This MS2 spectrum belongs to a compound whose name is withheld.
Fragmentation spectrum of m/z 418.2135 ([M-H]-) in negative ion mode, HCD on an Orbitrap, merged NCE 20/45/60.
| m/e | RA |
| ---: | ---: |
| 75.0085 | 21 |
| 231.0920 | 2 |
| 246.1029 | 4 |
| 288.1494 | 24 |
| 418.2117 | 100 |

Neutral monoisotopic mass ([M-H]-): 418.2135 + 1.0073 = 419.2208 Da
5 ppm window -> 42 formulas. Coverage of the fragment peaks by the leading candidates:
C17H30F5N3O3 +0.1 ppm, 100%
C25H29N3O3 -0.3 ppm, 100%
C15H27F2N9O3 +0.7 ppm, 100%
C17H33N5O5S +1.3 ppm, 100%
Rather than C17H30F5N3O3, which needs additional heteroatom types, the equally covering C25H29N3O3 is selected (-0.3 ppm, RDBE 13).
Main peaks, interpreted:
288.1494 C19H18N3-, loss of C6H10O3
246.1029 C16H12N3-, loss of C9H16O3
75.0085 C2H3O3-, loss of C23H25N3
Which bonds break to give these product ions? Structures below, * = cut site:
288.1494 *N(c1cnc(-c2ccccc2)c(-c2ccccc2)n1)C(C)C
246.1029 *N(*)c1cnc(-c2ccccc2)c(-c2ccccc2)n1
75.0085 *OCC(=O)O
With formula C25H29N3O3, the structure that explains the spectrum is CC(C)N(CCCCOCC(=O)O)c1cnc(-c2ccccc2)c(-c2ccccc2)n1.
